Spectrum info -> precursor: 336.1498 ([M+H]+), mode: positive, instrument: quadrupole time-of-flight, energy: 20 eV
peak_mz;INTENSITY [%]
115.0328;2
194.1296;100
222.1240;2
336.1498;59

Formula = C15H21N5O2S
Precursor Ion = C15H22N5O2S+
Smiles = Cc1cc(CN2CCN(CC(=O)Nc3nc(C)cs3)CC2)on1
